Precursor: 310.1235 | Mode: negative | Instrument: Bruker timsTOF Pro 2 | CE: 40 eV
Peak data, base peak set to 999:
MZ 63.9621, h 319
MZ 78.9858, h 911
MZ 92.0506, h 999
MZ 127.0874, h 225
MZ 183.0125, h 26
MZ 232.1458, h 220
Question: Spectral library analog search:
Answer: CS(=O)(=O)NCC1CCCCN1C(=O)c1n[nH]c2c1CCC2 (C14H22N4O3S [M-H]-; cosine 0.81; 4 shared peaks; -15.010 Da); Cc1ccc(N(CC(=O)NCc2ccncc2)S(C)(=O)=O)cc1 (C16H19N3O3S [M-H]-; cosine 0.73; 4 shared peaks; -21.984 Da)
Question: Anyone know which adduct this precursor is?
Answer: [M-H]-
Question: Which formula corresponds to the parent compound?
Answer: C14H21N3O3S
Question: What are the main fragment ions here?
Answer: 92.0506 C6H6N-, 78.9858 CH3O2S-, 63.9621 O2S-
Question: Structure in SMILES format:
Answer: CS(=O)(=O)N1CCCCC1C(=O)NCCc1cccnc1
Question: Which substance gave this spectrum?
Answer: 1-methanesulfonyl-N-[2-(pyridin-3-yl)ethyl]piperidine-2-carboxamide
